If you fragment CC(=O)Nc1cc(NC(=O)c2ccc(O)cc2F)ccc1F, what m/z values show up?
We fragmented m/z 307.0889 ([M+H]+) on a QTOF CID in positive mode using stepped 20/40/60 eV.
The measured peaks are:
139.0198 <100>; 307.0897 <74> <C15H13F2N2O3+>; 127.0672 <25> <C6H8FN2+>; 169.0781 <21>; 265.0792 <17> <C13H11F2N2O2+>
289.0791 <15> <C15H11F2N2O2+>; 83.0300 <13>; 107.0609 <12> <C6H7N2+>; 195.0572 <10>; 111.0246 <6> <C6H4FO+>
110.0408 <6>
